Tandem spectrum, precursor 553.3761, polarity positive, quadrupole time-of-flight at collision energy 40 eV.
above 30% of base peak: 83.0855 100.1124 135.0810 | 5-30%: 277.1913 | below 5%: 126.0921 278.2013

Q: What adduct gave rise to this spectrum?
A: [2M+H]+
Q: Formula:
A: C16H24N2O2
Q: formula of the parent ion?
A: C32H49N4O4+
Q: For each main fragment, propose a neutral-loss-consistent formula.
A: 135.0810 C9H11O+; 100.1124 C6H14N+; 83.0855 C6H11+
Q: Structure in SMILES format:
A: COc1cc(CNC(=O)NCC2CC2(C)C)ccc1C
